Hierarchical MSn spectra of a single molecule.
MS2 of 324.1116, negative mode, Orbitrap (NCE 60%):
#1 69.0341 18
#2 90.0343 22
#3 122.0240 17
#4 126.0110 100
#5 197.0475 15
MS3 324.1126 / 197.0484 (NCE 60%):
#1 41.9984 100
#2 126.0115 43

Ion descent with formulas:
C15H19ClN3O3-, minus C6H9NO2 gives C9H10ClN2O-
Adduct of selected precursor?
[M-H]-
Top-ranked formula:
C15H20ClN3O3
Best-matching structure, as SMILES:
CC(C(=O)Nc1ccccc1Cl)N1CCC(O)(C(N)=O)CC1
